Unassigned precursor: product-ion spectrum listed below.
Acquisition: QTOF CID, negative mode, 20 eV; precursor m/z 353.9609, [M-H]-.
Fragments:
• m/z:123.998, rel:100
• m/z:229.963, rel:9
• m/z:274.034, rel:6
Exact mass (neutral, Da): 354.9678. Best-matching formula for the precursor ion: C14H10BrFNO2S-. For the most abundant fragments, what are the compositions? 274.034 C14H9FNO2S-; 229.963 C8H6BrFNO-; 123.998 C6H4OS-. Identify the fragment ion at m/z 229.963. C8H6BrFNO-. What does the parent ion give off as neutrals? BrH (hydrogen bromide) to 274.034. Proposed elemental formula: C14H11BrFNO2S. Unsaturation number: 9. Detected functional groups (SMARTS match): amide; phenol; thioether; benzene ring; aryl fluoride; aryl bromide. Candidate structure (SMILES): C(Sc1ccc(O)cc1)(C(N)=O)c1ccc(Br)cc1F.
